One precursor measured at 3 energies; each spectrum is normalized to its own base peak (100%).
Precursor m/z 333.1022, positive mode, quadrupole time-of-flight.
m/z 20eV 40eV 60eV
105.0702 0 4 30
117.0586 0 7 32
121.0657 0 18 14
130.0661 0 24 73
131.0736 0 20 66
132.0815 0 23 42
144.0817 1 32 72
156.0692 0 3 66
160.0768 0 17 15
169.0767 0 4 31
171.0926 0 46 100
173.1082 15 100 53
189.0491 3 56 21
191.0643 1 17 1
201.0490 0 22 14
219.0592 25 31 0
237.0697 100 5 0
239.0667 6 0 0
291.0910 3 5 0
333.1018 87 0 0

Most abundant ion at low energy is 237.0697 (C11H13N2O2S+); at high energy it is 171.0926 (C11H11N2+).
Adduct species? [M+H]+. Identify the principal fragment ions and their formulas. 237.0697 C11H13N2O2S+, 219.0592 C11H11N2OS+, 201.0490 C11H9N2S+, 191.0643 C10H11N2S+, 189.0491 C10H9N2S+, 173.1082 C11H13N2+, 171.0926 C11H11N2+, 169.0767 C11H9N2+. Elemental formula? C15H16N4O3S. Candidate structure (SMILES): Cc1nc(CS(=O)(=O)c2nccn2-c2cccc(C)c2C)no1.
